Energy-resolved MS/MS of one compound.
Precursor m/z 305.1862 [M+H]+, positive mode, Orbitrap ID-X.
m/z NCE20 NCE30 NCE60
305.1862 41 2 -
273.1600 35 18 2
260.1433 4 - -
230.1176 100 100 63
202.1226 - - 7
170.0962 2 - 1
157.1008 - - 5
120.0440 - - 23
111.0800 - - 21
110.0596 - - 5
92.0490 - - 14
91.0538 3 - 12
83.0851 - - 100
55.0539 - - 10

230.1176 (C14H16NO2+) rules the low-energy spectrum, and 83.0851 (C6H11+) rules the high-energy one.
{"formula": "C17H24N2O3", "smiles": "COCCNC(=O)c1cccc(NC(=O)C2CCCCC2)c1"}
